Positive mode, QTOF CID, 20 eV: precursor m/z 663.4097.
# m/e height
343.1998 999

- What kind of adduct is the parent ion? [2M+Na]+
- Elemental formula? C18H28N2O3
- Note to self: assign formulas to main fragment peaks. 343.1998 C18H28N2NaO3+
